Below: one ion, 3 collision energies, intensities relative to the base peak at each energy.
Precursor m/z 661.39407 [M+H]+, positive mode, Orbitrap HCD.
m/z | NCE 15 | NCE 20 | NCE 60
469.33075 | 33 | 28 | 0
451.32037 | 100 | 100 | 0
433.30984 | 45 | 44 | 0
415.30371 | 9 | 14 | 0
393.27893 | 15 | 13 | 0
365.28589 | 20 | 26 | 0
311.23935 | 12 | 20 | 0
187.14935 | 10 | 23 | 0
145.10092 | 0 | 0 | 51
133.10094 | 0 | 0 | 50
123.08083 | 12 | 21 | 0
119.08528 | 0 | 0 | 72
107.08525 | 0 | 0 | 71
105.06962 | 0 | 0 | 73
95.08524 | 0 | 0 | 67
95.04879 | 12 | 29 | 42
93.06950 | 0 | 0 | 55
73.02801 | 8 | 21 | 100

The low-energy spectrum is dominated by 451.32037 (C30H43O3+), the high-energy spectrum by 73.02801 (C3H5O2+).
{"fragments": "469.33075 C30H45O4+, 451.32037 C30H43O3+, 433.30984 C30H41O2+, 393.27893 C27H37O2+, 365.28589 C26H37O+, 311.23935 C22H31O+, 187.14935 C14H19+, 145.10092 C11H13+", "formula": "C37H56O10", "np_class": "Terpenoids > Triterpenoids > Cycloartane triterpenoids", "smiles": "OC1C(OC2CCC34CC35CC(OC(C)=O)C3(C)C6C(C)CC7(OCC8(C)OC87)OC6CC3(C)C5CCC4C2(C)C)OCC(O)C1O", "name": "26-Deoxyactein"}
